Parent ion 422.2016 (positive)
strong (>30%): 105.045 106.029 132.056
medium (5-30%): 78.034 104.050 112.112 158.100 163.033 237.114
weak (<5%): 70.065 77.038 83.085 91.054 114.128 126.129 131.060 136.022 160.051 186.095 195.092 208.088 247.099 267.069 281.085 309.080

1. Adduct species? [M+H]+
2. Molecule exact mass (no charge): 421.1936
3. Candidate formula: C23H27N5OS
4. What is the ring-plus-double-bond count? 13
5. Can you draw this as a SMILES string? Cc1ccccc1-n1c(SCC(=O)N2CC(C)CC(C)C2)nnc1-c1cccnc1
6. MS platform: Bruker timsTOF Pro 2
7. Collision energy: 60 eV
8. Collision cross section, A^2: 206.0
